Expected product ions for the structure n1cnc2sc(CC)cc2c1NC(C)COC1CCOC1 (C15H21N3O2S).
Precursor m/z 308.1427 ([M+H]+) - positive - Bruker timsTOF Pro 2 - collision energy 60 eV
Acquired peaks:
109.011	11
120.998	18
123.014	6
136.022	8
137.018	31	C6H5N2S+
138.030	17
148.009	56	C7H4N2S+
150.025	10	C7H6N2S+
153.049	7
163.033	98	C8H7N2S+
165.036	100
177.044	4
178.051	12
179.058	9
180.059	40	C8H10N3S+
190.044	30	C9H8N3S+
204.059	22	C10H10N3S+
205.067	36
220.091	9	C11H14N3S+
CCS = 171.6
